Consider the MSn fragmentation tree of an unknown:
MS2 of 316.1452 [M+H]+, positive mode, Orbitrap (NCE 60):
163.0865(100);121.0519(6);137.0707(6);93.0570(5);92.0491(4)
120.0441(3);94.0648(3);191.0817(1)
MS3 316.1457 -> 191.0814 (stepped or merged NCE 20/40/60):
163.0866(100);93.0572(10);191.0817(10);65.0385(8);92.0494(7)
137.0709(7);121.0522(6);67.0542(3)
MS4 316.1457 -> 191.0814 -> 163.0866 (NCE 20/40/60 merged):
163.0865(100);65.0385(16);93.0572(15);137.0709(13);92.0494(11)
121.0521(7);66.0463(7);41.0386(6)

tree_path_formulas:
C17H19FN3O2+ -(C7H8FN)-> C10H11N2O2+ -(CO)-> C9H11N2O+
{"formula": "C17H18FN3O2", "smiles": "CC(C(=O)NCc1ccccc1F)n1nc(C2CC2)ccc1=O"}
